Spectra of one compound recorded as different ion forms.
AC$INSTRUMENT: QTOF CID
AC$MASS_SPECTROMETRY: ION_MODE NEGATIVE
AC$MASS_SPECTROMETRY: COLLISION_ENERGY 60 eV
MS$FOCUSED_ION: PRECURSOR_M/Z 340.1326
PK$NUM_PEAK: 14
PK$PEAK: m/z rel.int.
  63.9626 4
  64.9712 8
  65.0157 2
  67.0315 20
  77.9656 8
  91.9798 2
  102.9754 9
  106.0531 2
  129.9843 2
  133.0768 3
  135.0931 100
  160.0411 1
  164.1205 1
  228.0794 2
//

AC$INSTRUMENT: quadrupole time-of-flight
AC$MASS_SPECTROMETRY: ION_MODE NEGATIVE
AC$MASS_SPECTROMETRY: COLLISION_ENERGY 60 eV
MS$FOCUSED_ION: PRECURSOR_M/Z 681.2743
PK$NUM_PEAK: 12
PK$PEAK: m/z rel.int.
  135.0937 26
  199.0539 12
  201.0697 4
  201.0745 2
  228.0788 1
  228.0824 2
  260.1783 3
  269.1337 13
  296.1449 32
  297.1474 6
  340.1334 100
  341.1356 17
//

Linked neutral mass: 341.1399 from 340.1326 as [M-H]-; 341.1408 from 681.2743 as [2M-H]-
{"formula": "C15H23N3O4S", "fragments": "from the [2M-H]- precursor, 340.1334 C15H22N3O4S-, 201.0697 C8H13N2O2S-, 199.0539 C8H11N2O2S-, 135.0937 C8H11N2-", "smiles": "O=C(O)CC1CCCN(S(=O)(=O)c2cnn(C3CCCC3)c2)C1", "name": "2-{1-[(1-cyclopentyl-1H-pyrazol-4-yl)sulfonyl]piperidin-3-yl}acetic acid"}
